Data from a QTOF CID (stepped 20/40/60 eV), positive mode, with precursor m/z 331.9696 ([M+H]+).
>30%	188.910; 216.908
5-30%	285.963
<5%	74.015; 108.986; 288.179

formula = C12H11BrClNO3
smiles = c1(C(=O)N2CCCC2C(=O)O)cc(Br)ccc1Cl
